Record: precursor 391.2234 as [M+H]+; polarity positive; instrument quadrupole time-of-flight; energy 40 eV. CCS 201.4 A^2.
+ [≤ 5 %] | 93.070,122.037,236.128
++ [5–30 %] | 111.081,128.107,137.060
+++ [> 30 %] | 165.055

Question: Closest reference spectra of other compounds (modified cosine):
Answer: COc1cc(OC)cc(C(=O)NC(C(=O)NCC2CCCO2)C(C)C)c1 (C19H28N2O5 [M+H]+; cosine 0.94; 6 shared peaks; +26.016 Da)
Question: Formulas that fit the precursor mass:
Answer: C27H28F2 (+0.6 ppm), C21H30N2O5 (+1.7 ppm), C22H31FN2OS (+5.2 ppm), C17H26N8O3 (+8.6 ppm), C23H32FO2P (+9.6 ppm); 64 CHNOPSFCl formulas within 10 ppm
Question: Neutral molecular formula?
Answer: C21H30N2O5
Question: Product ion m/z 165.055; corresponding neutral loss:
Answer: C12H22N2O2
Question: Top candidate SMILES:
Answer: COc1cc(OC)cc(C(=O)NC(C(=O)NC2CC3OCCCC23)C(C)C)c1
Question: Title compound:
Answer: 2-[(3,5-dimethoxyphenyl)formamido]-3-methyl-N-{2-oxabicyclo[4.2.0]octan-7-yl}butanamide
